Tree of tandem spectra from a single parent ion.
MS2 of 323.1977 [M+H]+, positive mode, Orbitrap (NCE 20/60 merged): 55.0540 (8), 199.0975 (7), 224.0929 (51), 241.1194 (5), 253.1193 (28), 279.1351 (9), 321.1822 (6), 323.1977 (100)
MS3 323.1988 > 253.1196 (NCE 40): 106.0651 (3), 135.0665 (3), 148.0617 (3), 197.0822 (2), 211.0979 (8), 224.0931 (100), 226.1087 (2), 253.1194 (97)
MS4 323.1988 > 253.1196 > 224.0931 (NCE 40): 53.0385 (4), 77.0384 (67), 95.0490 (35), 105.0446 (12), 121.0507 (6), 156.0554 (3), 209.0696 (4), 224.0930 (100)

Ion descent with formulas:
C18H23N6+ -(C5H10)-> C13H13N6+ -(CH3N)-> C12H10N5+
{"formula": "C18H22N6", "smiles": "CC1CCN(c2nc(Nc3ccccc3)c3cnn(C)c3n2)CC1"}
